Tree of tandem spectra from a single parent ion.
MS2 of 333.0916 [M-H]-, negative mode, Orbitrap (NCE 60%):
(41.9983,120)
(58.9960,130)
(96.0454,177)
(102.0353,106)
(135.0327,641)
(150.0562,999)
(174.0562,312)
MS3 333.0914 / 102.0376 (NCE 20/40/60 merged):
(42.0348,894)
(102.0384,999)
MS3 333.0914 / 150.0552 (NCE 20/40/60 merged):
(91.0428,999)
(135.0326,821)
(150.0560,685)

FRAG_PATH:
C16H17N2O4S-, minus C12H9NO4 gives C4H8NS-
C16H17N2O4S-, minus C8H9NO2S gives C8H8NO2-
What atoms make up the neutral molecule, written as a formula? C16H18N2O4S
Structure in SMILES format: COC(=O)c1ccc(N2C(=O)CC(N3CCSCC3)C2=O)cc1
What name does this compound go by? methyl 4-(2,5-dioxo-3-thiomorpholin-4-ylpyrrolidin-1-yl)benzoate
